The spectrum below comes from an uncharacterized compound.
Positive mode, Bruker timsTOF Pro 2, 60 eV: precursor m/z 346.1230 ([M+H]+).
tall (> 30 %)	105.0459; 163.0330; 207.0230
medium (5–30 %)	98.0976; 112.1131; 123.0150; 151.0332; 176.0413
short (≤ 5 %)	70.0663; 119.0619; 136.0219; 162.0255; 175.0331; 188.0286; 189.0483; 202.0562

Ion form [M+H]+; neutral M computed as 346.1230 - 1.0073 = 345.1157.
Of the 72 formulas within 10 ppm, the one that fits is C17H19N3O3S (+2.9 ppm, RDBE 10).
Interpretation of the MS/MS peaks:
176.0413 C9H8N2S+, loss of C8H12NO3
175.0331 C9H7N2S+, loss of C8H13NO3
163.0330 C8H7N2S+, loss of C9H13NO3
112.1131 C7H14N+, loss of C10H6N2O3S
98.0976 C6H12N+, loss of C11H8N2O3S
Note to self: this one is CC1CCN(C(=O)COC(=O)c2cnc(-c3ccncc3)s2)CC1, C17H19N3O3S.
